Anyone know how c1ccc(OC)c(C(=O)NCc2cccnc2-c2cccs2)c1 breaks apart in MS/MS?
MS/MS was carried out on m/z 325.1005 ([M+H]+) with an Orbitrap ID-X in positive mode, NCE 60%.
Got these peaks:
s (>30%): 135.0438, 173.0294, 174.0372. m (5-30%): 95.0488, 130.0649, 147.0261. w (<5%): 77.0383, 79.0539, 105.0444, 141.0571, 189.0485.
